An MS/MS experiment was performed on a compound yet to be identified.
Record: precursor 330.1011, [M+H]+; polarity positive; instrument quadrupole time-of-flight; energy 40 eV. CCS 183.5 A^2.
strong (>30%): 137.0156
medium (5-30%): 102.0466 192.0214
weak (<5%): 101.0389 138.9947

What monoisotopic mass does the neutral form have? 329.0931
Anyone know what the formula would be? C17H16ClN3O2
Ring/double-bond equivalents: 11
Identify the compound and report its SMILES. OC1CCc2cnn(Cc3ncc(-c4cccc(Cl)c4)o3)c2C1
